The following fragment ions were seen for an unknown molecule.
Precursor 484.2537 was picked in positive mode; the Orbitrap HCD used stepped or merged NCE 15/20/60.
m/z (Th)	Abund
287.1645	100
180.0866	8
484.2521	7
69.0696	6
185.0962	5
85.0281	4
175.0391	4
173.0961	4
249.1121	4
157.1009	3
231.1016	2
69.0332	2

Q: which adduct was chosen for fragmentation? [M+NH4]+
Formula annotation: C24H34O9
Connectivity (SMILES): CC(C)=CCc1cc(OC2OC(CO)C(O)C(O)C2O)cc(CC=C(C)C)c1C(O)C(=O)O
